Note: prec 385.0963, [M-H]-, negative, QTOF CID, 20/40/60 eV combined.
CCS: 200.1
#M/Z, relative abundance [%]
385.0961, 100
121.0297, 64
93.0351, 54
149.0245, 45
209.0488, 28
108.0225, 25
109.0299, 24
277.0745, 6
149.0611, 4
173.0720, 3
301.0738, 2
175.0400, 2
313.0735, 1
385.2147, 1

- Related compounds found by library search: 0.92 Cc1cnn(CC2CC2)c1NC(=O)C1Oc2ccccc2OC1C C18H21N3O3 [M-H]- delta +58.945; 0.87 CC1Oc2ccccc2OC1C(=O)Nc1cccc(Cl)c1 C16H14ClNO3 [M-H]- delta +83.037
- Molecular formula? C20H19ClN2O4
- Detected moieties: amide; lactam; benzene ring; aryl chloride
- In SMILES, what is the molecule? CC1Oc2ccccc2OC1C(=O)Nc1ccc(N2CCCC2=O)c(Cl)c1
